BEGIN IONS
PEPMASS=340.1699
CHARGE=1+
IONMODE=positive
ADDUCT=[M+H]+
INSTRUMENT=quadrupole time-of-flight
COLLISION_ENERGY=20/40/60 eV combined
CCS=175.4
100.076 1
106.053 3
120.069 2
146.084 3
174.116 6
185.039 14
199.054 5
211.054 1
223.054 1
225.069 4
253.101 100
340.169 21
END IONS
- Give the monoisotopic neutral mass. 339.1617
- Annotate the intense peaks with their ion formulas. 253.101 C12H17N2O2S+, 225.069 C10H13N2O2S+, 174.116 C11H14N2+
- Identify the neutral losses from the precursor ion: C4H9NO (morpholine) to 253.101
- Formula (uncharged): C16H25N3O3S
- Functional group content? tertiary amine, aniline nitrogen, pyridine, piperidine, morpholine
- Annotation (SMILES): CS(=O)(=O)c1ccc(N2CCC(CN3CCOCC3)CC2)nc1
